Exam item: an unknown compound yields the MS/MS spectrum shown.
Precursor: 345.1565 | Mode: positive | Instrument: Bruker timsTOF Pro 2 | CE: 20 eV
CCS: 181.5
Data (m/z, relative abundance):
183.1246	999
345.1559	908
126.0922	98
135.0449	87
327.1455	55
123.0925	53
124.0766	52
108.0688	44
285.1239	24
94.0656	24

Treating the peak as [M+H]+ leaves a neutral of 345.1565 - 1.0073 = 344.1492 Da.
Against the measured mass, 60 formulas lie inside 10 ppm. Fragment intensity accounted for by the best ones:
C10H20N10O2S +0.2 ppm, 100%
C14H21FN4O5 -1.1 ppm, 100%
C17H20N4O4 +2.2 ppm, 100%
C12H21ClN8O2 +4.7 ppm, 100%
Tied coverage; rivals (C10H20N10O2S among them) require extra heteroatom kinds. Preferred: C17H20N4O4, +2.2 ppm, RDBE 10.
Given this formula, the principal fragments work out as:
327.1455 C17H19N4O3+, loss of water (H2O)
183.1246 C8H15N4O+, loss of C9H6O3
135.0449 C8H7O2+, loss of C9H14N4O2; methylenedioxybenzyl or methoxybenzoyl
126.0922 C7H12NO+, loss of C10H9N3O3
124.0766 C7H10NO+, loss of C10H11N3O3
For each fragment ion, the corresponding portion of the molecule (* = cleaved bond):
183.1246 *N1CC(OC)C(c2cn(C)nn2)C1
135.0449 *Cc1ccc2c(c1)OCO2
Annotated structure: 2-(1,3-dioxaindan-5-yl)-1-[(3S,4S)-3-methoxy-4-(1-methyl-1H-1,2,3-triazol-4-yl)pyrrolidin-1-yl]ethan-1-one (C17H20N4O4), COC1CN(C(=O)Cc2ccc3c(c2)OCO3)CC1c1cn(C)nn1
